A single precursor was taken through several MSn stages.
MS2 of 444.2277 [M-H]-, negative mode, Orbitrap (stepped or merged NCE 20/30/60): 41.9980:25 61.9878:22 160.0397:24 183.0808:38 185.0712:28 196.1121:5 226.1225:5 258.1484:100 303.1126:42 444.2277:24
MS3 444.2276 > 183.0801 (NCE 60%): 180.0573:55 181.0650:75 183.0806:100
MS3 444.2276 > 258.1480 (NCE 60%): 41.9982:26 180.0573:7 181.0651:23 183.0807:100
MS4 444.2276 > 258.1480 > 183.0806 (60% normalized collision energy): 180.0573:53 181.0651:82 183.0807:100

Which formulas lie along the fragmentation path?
C27H30N3O3- -(C11H10N2O)-> C16H20NO2- -(C3H9NO)-> C13H11O-
Formula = C27H31N3O3
Smiles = COCCN1C(=O)c2ccccc2C(C(=O)NCCc2c[nH]c3ccccc23)C12CCCC2
